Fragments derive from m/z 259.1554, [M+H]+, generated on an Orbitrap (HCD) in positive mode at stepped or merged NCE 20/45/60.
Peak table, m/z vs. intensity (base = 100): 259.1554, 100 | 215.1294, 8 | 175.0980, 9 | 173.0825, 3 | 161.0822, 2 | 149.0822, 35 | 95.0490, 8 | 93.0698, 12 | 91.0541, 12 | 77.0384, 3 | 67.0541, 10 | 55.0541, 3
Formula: C14H18N4O
Smiles: C1CC2CC(O)CC1N2c1nnc(C)c(C)c1C#N
